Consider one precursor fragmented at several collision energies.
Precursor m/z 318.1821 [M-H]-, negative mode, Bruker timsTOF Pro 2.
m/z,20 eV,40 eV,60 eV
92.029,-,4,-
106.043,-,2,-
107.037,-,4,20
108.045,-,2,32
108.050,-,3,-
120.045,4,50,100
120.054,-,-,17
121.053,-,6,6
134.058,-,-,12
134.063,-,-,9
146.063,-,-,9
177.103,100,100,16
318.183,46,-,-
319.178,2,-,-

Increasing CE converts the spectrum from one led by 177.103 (C10H13N2O-) to one led by 120.045 (C7H6NO-).
FRAGMENTS: 177.103 C10H13N2O-; 120.045 C7H6NO-; 108.045 C6H6NO-; 107.037 C6H5NO-
FORMULA: C17H25N3O3
SMILES: CC1(C)OCCC1NC(=O)N1CCN(c2cccc(O)c2)CC1
